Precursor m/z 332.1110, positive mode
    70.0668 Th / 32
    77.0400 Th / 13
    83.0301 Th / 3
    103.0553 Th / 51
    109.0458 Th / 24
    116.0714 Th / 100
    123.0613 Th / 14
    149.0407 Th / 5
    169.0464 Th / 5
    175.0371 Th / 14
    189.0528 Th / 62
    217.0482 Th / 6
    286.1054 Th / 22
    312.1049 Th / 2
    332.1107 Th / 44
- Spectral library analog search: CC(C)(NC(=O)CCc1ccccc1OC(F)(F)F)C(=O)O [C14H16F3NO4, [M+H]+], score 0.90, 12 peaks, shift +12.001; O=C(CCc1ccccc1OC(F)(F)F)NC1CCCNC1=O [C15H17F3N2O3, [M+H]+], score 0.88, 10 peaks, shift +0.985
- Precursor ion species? [M+H]+
- Identify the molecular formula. C15H16F3NO4
- What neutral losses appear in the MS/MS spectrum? CH2O2 (formic acid (or H2O + CO)) to 286.1054
- Best-matching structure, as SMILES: C(Cc1ccccc1OC(F)(F)F)C(=O)N1CCCC1C(=O)O
- Instrument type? Bruker timsTOF Pro 2
- Which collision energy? 20/40/60 eV combined
- CCS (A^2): 166.1
